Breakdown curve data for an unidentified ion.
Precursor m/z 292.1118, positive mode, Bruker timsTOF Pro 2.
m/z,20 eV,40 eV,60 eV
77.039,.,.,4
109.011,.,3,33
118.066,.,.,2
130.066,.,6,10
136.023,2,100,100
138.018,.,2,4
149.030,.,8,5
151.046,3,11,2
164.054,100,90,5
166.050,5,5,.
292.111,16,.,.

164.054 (C9H10NS+) is most intense at low collision energy but is overtaken by 136.023 (C7H6NS+) at high collision energy.
{"adduct": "[M+H]+", "fragments": "164.054 C9H10NS+; 151.046 C8H9NS+; 136.023 C7H6NS+; 109.011 C6H5S+", "formula": "C14H17N3O2S", "smiles": "O=C1CN(C(=O)CN2CCSc3ccccc32)CCN1"}
